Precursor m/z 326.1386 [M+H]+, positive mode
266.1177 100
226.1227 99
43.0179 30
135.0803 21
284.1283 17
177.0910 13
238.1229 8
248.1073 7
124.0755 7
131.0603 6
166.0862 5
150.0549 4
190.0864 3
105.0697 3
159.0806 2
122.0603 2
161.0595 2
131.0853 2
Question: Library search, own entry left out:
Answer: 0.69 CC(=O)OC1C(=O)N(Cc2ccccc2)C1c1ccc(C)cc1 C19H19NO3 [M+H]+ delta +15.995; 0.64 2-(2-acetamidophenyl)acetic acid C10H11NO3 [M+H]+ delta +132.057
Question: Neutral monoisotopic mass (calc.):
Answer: 325.1314
Question: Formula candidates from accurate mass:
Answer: C19H19NO4 (-0.3 ppm), C11H23N3O6S (+1.7 ppm), C13H28NO2PS2 (+4.4 ppm); 23 CHNOPSFCl formulas within 5 ppm
Question: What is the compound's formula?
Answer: C19H19NO4
Question: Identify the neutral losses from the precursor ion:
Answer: C2H2O (ketene) to 284.1283, C2H4O2 (acetic acid) to 266.1177
Question: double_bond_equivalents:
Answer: 11
Question: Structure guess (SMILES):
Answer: COc1ccc(N2C(=O)C(OC(C)=O)C2c2ccc(C)cc2)cc1
Question: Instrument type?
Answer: Orbitrap ID-X
Question: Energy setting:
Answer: NCE 20%
